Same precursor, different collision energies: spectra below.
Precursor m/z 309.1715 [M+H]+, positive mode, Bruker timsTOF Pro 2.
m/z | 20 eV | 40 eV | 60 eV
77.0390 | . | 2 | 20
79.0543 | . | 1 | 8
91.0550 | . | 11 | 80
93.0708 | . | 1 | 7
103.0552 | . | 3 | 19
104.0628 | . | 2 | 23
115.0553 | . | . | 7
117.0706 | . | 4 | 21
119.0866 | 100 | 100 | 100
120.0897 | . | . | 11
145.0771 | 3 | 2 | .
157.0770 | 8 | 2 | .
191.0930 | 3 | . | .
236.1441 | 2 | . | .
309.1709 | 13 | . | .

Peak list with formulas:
119.0866 C9H11+; 117.0706 C9H9+; 104.0628 C8H8+; 103.0552 C8H7+; 91.0550 C7H7+; 77.0390 C6H5+
What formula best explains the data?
C18H20N4O
What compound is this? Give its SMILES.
C(O)c1cn(-c2ccc(NCc3ccc(C)cc3C)cc2)nn1
Which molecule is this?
[1-(4-{[(2,4-dimethylphenyl)methyl]amino}phenyl)-1H-1,2,3-triazol-4-yl]methanol
